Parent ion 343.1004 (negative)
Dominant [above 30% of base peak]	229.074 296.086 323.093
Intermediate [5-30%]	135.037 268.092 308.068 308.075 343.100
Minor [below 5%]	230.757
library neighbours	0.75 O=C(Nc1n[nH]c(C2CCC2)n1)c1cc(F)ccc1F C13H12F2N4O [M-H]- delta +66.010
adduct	[M-H]-
formula	C17H14F2N4O2
smiles	Fc1cccc(F)c1C(=O)NCc1n[nH]c(-c2ccc(OC)cc2)n1
instrument	Bruker timsTOF Pro 2
collision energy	20 eV
ccs	195.3
